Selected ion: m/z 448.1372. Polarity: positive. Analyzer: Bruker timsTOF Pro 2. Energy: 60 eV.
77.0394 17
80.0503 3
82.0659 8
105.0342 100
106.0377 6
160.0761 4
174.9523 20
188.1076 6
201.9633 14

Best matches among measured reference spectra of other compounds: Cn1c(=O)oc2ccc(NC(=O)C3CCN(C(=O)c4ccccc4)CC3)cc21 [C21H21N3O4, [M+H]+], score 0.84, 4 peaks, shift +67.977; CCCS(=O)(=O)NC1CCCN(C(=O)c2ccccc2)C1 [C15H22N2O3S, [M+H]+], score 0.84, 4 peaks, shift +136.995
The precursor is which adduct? [M+H]+
Which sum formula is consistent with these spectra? C21H25N3O4S2
Structure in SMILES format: O=C(NC1CCN(C(=O)c2sccc2S(=O)(=O)N2CCCC2)CC1)c1ccccc1
